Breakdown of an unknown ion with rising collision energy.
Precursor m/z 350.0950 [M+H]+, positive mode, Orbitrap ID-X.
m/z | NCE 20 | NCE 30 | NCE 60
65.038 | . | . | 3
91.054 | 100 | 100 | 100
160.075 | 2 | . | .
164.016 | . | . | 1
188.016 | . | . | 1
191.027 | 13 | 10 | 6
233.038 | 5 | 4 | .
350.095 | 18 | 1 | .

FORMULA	C19H15N3O2S
SMILES	Cc1cccc2sc(N(Cc3ccccc3)C(=O)c3ccno3)nc12
